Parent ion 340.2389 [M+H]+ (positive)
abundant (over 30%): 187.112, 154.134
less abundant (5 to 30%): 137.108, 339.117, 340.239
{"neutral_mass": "339.2311", "formula": "C21H29N3O", "fragments": "187.112 C13H15O+; 154.134 C8H16N3+; 137.108 C8H13N2+", "smiles": "CC(C)Cn1ccnc1CNC1CCCOc2cc3c(cc21)CCC3", "instrument": "Bruker timsTOF Pro 2", "collision_energy": "20 eV", "ccs": "180.6"}
